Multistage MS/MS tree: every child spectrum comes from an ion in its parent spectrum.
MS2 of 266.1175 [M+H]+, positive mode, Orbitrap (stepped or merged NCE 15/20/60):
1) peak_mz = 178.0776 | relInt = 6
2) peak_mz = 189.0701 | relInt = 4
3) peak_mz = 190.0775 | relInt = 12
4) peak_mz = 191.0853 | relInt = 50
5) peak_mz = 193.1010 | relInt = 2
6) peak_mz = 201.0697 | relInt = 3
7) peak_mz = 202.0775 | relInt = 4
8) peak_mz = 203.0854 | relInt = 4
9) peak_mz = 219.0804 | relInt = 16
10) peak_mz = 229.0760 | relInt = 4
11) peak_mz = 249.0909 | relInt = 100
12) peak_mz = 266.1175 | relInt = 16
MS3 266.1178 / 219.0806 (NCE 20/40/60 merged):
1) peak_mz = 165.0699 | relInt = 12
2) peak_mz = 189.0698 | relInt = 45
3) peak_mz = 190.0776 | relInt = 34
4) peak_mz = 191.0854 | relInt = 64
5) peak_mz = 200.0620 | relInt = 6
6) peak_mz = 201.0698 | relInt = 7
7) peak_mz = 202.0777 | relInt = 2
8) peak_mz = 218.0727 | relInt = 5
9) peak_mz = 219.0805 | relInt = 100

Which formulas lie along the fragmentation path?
C17H16NO2+, minus CH5NO gives C16H11O+
Formula: C17H15NO2
Class: Aporphines
Name: Anonaine
Smiles: c1ccc2c(c1)CC1NCCc3cc4c(c-2c31)OCO4
